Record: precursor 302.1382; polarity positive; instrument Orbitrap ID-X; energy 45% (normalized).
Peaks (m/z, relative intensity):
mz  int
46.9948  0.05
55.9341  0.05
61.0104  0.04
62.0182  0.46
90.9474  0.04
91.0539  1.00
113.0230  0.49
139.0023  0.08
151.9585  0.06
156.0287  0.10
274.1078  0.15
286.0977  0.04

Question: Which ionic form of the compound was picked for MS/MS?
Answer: [M+H]+
Question: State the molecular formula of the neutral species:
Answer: C17H19NO4
Question: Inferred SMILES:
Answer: CCOc1coc(C(=O)NCCCc2ccccc2)cc1=O
